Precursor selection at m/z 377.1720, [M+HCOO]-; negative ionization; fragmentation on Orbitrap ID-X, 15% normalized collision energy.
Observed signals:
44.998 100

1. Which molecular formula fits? C18H24N2O4
2. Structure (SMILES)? NC(=O)CC1CN(C(=O)C2(OCc3ccccc3)CCOCC2)C1
